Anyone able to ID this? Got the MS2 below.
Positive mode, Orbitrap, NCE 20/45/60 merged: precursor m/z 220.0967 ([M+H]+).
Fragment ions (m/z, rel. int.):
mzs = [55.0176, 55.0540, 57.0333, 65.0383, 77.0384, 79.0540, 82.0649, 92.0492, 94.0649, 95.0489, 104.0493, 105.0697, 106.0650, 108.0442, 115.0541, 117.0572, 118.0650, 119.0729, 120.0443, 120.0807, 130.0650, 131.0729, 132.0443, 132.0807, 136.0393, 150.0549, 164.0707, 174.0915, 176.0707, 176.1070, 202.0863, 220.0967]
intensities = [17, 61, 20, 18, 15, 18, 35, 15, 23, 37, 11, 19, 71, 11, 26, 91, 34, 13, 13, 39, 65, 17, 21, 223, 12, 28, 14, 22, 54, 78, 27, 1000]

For [M+H]+ the neutral molecule weighs 220.0967 - 1.0073 = 219.0894.
Formula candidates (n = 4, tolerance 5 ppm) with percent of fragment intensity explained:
C10H15F2NS +0.4 ppm, 28%
C12H13NO3 -0.5 ppm, 100%
C6H14N5O2P +4.2 ppm, 80%
Assigning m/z 174.0915 as C11H12NO+ works for C12H13NO3; the same peak has no subformula in C6H14N5O2P.
The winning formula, C12H13NO3, shows a -0.5 ppm deviation and RDBE 7.
Breaking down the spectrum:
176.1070 C11H14NO+, loss of carbon dioxide (CO2)
176.0707 C10H10NO2+, loss of C2H4O
132.0807 C9H10N+, loss of C3H4O3
130.0650 C9H8N+, loss of C3H6O3
120.0807 C8H10N+, loss of C4H4O3
117.0572 C8H7N+, loss of C4H7O3
106.0650 C7H8N+, loss of C5H6O3
95.0489 C6H7O+, loss of C6H7NO2
55.0540 C4H7+, loss of C8H7NO3
With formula C12H13NO3, the structure that explains the spectrum is C(=O)(O)c1ccc(N2CCCCC2=O)cc1.
